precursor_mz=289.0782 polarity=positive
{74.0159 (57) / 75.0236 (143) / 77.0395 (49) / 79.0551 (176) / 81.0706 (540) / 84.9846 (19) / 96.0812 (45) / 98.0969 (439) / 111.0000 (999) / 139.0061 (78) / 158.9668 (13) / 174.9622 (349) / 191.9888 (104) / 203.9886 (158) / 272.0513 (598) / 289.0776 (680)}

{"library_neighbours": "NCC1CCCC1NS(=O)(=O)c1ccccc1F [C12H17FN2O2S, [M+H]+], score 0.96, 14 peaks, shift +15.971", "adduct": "[M+H]+", "formula": "C12H17ClN2O2S", "precursor_ion": "C12H18ClN2O2S+", "fragments": "272.0513 C12H15ClNO2S+; 174.9622 C6H4ClO2S+; 111.0000 C6H4Cl+; 98.0969 C6H12N+; 81.0706 C6H9+", "name": "N-[(1R,2R)-2-aminocyclohexyl]-4-chlorobenzene-1-sulfonamide", "smiles": "NC1CCCCC1NS(=O)(=O)c1ccc(Cl)cc1", "instrument": "Bruker timsTOF Pro 2", "collision_energy": "20/40/60 eV combined", "ccs": "167.6"}
